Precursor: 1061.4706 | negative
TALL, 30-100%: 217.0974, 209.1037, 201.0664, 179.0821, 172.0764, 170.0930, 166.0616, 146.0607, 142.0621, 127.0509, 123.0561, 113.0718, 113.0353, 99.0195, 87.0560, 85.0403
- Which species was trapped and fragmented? [M-H]-
- From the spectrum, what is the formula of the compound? C54H66N10O13
- State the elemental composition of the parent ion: C54H65N10O13-
- Which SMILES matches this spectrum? CC(NC(=O)C(Cc1ccccc1)NC(=O)C(CCC(N)=O)NC(=O)CNC(=O)C1CCCN1C(=O)C(Cc1ccccc1)NC(=O)C(N)Cc1ccc(O)cc1)C(=O)NC(Cc1ccccc1)C(=O)NC(CO)C(=O)O
- What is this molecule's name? chemerin C-terminal peptide
- MS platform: Orbitrap ID-X
- CE: NCE 60
